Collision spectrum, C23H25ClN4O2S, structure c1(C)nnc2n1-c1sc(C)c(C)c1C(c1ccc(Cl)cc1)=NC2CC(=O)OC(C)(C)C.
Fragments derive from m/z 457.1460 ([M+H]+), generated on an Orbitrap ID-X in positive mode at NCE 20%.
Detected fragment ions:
m/z (Th) & RelativeIntensity [%] & label \\
274.0450 & 2 & C15H13ClNS+ \\
383.0735 & 12 & C19H16ClN4OS+ \\
401.0836 & 100 & C19H18ClN4O2S+ \\
457.1462 & 27 & C23H26ClN4O2S+ \\
